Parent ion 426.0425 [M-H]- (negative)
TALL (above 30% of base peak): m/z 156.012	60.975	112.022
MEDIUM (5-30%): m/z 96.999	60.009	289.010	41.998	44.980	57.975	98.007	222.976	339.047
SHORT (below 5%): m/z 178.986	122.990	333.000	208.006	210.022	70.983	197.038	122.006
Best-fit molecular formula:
C16H17N3O7S2
What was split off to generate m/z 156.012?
C10H10N2O5S
Class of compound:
Organoheterocyclic compounds > Lactams > Beta lactams
Anyone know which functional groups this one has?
carboxylic acid, amide, lactam, methoxy, carbamate, thioether, thiophene
Write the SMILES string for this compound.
OC(=O)C1=C(COC(N)=O)CSC2N1C(=O)C2(NC(=O)Cc1cccs1)OC
Chemical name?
cefoxitin
Instrument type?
Orbitrap ID-X, MSn scans merged into one pseudo-MS2
Energy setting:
merged NCE 15/20/40/60
